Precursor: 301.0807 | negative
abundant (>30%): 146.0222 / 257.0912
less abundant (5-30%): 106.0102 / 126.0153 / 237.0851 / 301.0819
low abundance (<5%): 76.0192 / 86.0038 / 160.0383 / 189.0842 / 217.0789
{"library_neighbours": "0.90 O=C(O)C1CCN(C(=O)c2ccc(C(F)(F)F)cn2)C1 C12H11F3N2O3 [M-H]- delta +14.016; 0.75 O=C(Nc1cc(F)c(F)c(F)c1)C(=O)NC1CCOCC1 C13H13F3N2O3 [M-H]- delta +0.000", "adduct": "[M-H]-", "candidate_formulas": "C13H13F3N2O3 (+0.5 ppm), C7H14F3N6O2P (+3.9 ppm), C18H19ClS (-5.4 ppm), C14H20FO2PS (-8.6 ppm), C11H21ClFO4P (+9.8 ppm); 51 CHNOPSFCl formulas within 10 ppm", "formula": "C13H13F3N2O3", "fragments": "257.0912 C12H12F3N2O-; 146.0222 C6H3F3N-; 126.0153 C6H2F2N-; 106.0102 C6HFN-; 86.0038 C6N-", "smiles": "C(F)(F)(F)c1cccnc1C(=O)N1CCCC1CC(=O)O", "instrument": "Bruker timsTOF Pro 2", "collision_energy": "20/40/60 eV combined", "ccs": "164.4"}
